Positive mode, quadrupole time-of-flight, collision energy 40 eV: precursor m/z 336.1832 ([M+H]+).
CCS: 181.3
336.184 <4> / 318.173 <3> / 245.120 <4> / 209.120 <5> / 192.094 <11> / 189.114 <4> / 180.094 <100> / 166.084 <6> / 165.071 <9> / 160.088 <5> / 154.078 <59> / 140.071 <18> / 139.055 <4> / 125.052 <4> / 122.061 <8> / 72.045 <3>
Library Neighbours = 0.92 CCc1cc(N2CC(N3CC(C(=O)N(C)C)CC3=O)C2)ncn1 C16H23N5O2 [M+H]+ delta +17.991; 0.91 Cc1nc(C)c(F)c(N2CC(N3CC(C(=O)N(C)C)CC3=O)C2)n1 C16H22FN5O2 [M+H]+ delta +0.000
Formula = C16H22FN5O2
Precursor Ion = C16H23FN5O2+
Rdbe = 8
Smiles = CCc1ncnc(N2CC(N3CC(C(=O)N(C)C)CC3=O)C2)c1F
